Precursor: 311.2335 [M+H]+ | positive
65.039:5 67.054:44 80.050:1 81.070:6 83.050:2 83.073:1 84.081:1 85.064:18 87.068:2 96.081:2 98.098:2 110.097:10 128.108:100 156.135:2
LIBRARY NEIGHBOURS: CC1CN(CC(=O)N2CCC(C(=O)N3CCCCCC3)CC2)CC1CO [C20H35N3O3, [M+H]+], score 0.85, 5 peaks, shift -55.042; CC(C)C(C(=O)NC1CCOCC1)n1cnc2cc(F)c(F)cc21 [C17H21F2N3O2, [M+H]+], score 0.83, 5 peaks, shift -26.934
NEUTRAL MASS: 310.2256
CANDIDATE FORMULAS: C17H30N2O3 (+1.9 ppm), C15H32F2N2S (+2.6 ppm), C12H31ClN6O (+4.6 ppm), C15H29F3N2O (+9.8 ppm); 12 CHNOPSFCl formulas within 10 ppm
FORMULA: C17H30N2O3
GROUPS: amide, alcohol, tertiary amine, piperidine
SMILES: CN(CC(=O)N1CCCC2C(O)C(C)(C)C21)C1CCCC1O
INSTRUMENT: Bruker timsTOF Pro 2
COLLISION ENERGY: 60 eV
CCS: 176.9
